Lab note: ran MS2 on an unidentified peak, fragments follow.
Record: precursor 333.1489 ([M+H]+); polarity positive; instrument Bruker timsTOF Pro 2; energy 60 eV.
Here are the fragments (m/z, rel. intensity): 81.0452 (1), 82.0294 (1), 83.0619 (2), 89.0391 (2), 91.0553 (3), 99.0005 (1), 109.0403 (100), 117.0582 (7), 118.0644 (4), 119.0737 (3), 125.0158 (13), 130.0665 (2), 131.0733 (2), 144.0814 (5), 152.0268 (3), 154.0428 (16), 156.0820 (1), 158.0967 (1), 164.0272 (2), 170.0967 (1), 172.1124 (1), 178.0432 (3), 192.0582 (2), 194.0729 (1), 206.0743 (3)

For [M+H]+ the neutral molecule weighs 333.1489 - 1.0073 = 332.1416.
Entry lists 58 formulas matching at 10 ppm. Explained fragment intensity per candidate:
C17H21ClN4O +3.7 ppm, 96%
C16H21N4O2P +4.2 ppm, 97%
C15H17FN6O2 +5.8 ppm, 96%
Coverage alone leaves C17H21ClN4O and C16H21N4O2P tied. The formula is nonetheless C17H21ClN4O (+3.7 ppm, RDBE 9).
Peak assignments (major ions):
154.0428 C8H9ClN+, loss of C9H13N3O
144.0814 C10H10N+, loss of C7H12ClN3O
125.0158 C7H6Cl+, loss of C10H16N4O; chlorobenzyl
118.0644 C8H8N+, loss of C9H14ClN3O
117.0582 C8H7N+, loss of C9H15ClN3O
109.0403 C5H5N2O+, loss of C12H17ClN2
91.0553 C7H7+, loss of C10H15ClN4O
Matched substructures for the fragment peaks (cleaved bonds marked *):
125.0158 *c1cc(Cl)ccc1C
109.0403 *C(=O)c1ccnn1C
91.0553 *c1ccc(C)c(*)c1
All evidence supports C17H21ClN4O with the connectivity Cc1ccc(Cl)cc1N1CCC(CNC(=O)c2ccnn2C)C1.
